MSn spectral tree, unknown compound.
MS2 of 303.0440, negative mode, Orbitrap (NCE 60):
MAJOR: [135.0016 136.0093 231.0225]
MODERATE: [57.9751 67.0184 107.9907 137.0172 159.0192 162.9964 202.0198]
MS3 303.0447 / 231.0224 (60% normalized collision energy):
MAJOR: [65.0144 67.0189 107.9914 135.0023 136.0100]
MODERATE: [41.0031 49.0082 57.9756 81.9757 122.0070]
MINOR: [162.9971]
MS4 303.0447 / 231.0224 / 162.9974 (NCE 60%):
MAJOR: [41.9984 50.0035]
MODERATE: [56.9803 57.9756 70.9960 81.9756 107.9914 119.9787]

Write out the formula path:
C14H11N2O4S-, minus C3H4O2 gives C11H7N2O2S-, minus C4H4O gives C7H3N2OS-
1. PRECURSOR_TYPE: [M-H]-
2. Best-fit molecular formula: C14H12N2O4S
3. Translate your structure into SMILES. c1ccc(C(=O)Nc2sc(C(=O)OCC)c(C)c2C#N)o1
